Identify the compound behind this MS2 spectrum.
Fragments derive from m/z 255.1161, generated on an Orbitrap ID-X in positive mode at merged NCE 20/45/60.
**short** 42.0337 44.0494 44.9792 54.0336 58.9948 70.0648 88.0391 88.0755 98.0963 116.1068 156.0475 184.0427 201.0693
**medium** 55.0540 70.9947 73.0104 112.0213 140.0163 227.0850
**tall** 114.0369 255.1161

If [M+H]+ is correct, the neutral compound is 255.1161 - 1.0073 = 254.1088 Da.
At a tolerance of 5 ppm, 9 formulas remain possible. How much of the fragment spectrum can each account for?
C12H18N2O2S -0.3 ppm, 100%
C7H19ClN6S +3.1 ppm, 85%
C9H19FN2O3S -4.8 ppm, 72%
Second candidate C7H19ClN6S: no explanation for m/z 88.0755. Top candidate C12H18N2O2S: C4H10NO+.
Fragment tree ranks C12H18N2O2S first (-0.3 ppm, RDBE 5).
Top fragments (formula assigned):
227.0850 C10H15N2O2S+, loss of ethylene (C2H4)
140.0163 C6H6NOS+, loss of C6H13NO
114.0369 C5H8NS+, loss of C7H11NO2
112.0213 C5H6NS+, loss of C7H13NO2
55.0540 C4H7+, loss of C8H12N2O2S
Which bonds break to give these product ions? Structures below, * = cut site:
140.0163 *C(=O)c1sc(C)nc1C
114.0369 *c1sc(C)nc1C
112.0213 *c1sc(C)nc1C
55.0540 *C1CCC1
Note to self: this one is Cc1nc(C)c(C(=O)N(CCO)C2CCC2)s1, C12H18N2O2S.
